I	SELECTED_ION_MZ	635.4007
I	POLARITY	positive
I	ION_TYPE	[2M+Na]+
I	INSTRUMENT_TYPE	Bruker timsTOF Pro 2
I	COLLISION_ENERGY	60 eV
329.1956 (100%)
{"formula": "C16H26N4O2", "smiles": "C(C1CCCCC1)N(CCO)C(=O)c1cn(CC2CC2)nn1"}
